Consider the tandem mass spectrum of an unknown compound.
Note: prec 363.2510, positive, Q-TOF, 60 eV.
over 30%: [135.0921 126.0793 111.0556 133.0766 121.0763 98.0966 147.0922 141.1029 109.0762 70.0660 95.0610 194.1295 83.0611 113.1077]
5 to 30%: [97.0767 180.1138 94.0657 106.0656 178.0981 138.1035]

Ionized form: [M+H]+
Determine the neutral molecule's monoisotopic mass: 362.2430
Which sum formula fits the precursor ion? C18H31N6O2+
Which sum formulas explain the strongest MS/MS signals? 135.0921 C8H11N2+; 133.0766 C8H9N2+; 111.0556 C5H7N2O+
Which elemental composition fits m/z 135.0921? C8H11N2+
Neutral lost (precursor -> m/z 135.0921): C10H20N4O2
Peaks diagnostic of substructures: 70.0660 = pyrrolinium (proline/pyrrolidine immonium)
Predicted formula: C18H30N6O2
Double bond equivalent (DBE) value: 7
Substructures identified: amide, tertiary amine, urea, pyrrolidine, imidazole
What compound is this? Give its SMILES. CC(=O)NCC1CN(C(=O)NCC2(N(C)C)CC2)CC1c1cncn1C
